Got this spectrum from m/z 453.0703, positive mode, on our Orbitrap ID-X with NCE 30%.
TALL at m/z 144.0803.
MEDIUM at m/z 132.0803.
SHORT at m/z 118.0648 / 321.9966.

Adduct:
[M+H]+
Determine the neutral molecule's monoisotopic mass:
452.0631
Elemental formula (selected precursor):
C20H22ClN2O4S2+
Peak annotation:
144.0803 C10H10N+, 132.0803 C9H10N+
Which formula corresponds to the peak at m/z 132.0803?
C9H10N+
Lost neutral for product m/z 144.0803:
C10H12ClNO4S2
What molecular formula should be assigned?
C20H21ClN2O4S2
Index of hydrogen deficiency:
11
Functional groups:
sulfone, secondary amine, benzene ring, indole, aryl chloride
Best-matching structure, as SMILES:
c1(Cl)ccc(S(=O)(=O)C2CS(=O)(=O)CC2NCCc2c[nH]c3ccccc23)cc1
